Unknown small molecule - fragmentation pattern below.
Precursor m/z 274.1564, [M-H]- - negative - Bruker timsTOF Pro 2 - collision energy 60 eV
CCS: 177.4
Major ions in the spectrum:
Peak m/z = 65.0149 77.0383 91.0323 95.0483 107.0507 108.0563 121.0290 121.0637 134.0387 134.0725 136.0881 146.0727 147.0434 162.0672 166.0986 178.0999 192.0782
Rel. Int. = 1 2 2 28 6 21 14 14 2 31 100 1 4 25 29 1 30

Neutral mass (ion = [M-H]-): 274.1564 + 1.0073 = 275.1637 Da.
Within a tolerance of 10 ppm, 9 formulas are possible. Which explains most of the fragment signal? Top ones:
C15H21N3O2 +1.1 ppm, 99%
C8H21N9S -1.4 ppm, 90%
C8H18FN9O +6.7 ppm, 91%
C15H21N3O2 accounts for the largest share of fragment intensity and is selected (+1.1 ppm, RDBE 7).
How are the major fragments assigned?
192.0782 C9H10N3O2-, loss of C6H10
166.0986 C8H12N3O-, loss of C7H8O
136.0881 C7H10N3-, loss of C8H10O2
134.0725 C7H8N3-, loss of C8H12O2
95.0483 C6H7O-, loss of C9H13N3O
Fragment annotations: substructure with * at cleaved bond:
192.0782 *C(=O)Nc1cc(C2CCCOC2)[nH]n1
166.0986 *Nc1cc(C2CCCOC2)[nH]n1
Record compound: N-[5-(oxan-3-yl)-1H-pyrazol-3-yl]bicyclo[3.1.0]hexane-6-carboxamide [C15H21N3O2] C12CCCC1C2C(=O)Nc1cc(C2CCCOC2)[nH]n1
Mirror-image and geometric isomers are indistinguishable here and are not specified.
